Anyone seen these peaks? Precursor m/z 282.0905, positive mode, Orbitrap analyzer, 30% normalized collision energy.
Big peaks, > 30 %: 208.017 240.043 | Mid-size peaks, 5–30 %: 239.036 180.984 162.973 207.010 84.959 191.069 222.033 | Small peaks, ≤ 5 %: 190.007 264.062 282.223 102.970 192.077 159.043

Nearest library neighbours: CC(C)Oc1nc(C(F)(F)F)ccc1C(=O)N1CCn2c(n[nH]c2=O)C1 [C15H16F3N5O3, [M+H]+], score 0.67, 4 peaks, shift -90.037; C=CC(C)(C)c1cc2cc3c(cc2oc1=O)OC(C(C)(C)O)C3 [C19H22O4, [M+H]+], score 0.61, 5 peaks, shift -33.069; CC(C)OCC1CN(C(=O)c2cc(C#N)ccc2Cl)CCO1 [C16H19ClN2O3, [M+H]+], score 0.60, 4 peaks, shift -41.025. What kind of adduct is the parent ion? [M+H]+. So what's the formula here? C12H15N3O3S. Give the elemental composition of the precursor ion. C12H16N3O3S+. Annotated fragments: 240.043 C9H10N3O3S+, 239.036 C9H9N3O3S+, 222.033 C9H8N3O2S+, 208.017 C8H6N3O2S+, 207.010 C8H5N3O2S+, 191.069 C9H9N3O2+. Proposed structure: CCC[S+]([O-])c1ccc2nc(NC(=O)OC)[nH]c2c1. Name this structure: Ricobendazole.
